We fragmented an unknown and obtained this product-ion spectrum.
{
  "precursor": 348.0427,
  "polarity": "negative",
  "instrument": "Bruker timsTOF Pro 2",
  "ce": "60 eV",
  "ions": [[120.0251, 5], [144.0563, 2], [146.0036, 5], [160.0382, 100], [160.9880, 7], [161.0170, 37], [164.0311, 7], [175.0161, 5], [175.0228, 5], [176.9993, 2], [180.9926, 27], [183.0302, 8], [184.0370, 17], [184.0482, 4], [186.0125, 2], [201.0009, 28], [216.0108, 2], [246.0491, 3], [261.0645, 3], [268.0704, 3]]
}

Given [M-H]-, one obtains M = 348.0427 + 1.0073 = 349.0500 Da.
111 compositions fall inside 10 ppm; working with C16H10F3N3OS (+0.9 ppm; RDBE 12).
Product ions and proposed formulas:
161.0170 C8H5N2S-, loss of C8H4F3NO
160.0382 C7H5F3N-, loss of C9H4N2OS
146.0036 C8HFNO-, loss of C8H8F2N2S
120.0251 C7H3FN-, loss of C9H6F2N2OS
Explained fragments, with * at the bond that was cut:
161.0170 *c1csc(-c2ccncc2)n1
160.0382 *Nc1ccc(C(F)(F)F)cc1
In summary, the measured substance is c1(NC(=O)c2csc(-c3ccncc3)n2)ccc(C(F)(F)F)cc1, of composition C16H10F3N3OS.
